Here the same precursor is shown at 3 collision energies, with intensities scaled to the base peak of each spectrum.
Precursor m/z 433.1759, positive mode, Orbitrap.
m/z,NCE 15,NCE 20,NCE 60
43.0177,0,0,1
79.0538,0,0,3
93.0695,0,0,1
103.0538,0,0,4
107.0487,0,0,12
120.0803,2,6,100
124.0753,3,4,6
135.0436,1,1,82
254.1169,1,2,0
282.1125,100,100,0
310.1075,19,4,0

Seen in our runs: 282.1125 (C17H16NO3+) tops the low-energy scan, 120.0803 (C8H10N+) tops the high-energy scan.
1. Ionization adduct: [M+H]+
2. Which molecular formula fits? C25H24N2O5
3. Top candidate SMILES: COc1cccc(NC(=O)C(Cc2ccccc2)NC(=O)C2COc3ccccc3O2)c1
4. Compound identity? EiM08-08788
